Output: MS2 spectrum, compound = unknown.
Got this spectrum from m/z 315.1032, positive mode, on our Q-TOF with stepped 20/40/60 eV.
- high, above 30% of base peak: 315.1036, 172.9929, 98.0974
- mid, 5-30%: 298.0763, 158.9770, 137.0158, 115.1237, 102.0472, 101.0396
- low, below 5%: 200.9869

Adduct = [M+H]+
Neutral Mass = 314.0953
Precursor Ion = C15H21Cl2N2O+
Fragments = 298.0763 C15H18Cl2NO+, 172.9929 C8H7Cl2+, 158.9770 C7H5Cl2+, 137.0158 C8H6Cl+, 115.1237 C6H15N2+, 102.0472 C8H6+, 101.0396 C8H5+, 98.0974 C6H12N+
Formula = C15H20Cl2N2O
Groups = amide, primary amine, benzene ring, piperidine, aryl chloride
Smiles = Clc1cccc(CCC(=O)N2CCC(N)CC2C)c1Cl
